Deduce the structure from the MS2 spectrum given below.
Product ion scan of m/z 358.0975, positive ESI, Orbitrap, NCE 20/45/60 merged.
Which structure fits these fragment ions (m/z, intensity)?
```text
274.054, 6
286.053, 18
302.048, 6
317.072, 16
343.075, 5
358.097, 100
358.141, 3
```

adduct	[M+H]+
neutral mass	357.0901
precursor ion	C16H13F5N3O+
fragments	343.075 C15H10F5N3O+
neutral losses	CH3 (a methyl radical) to 343.075
formula	C16H12F5N3O
rdbe	10
groups	methoxy; benzene ring; pyrazole; pyrimidine; trifluoromethyl; aryl fluoride
smiles	COc1ccc(-c2c(C)nn3c(C(F)(F)F)cc(C)nc23)c(F)c1F
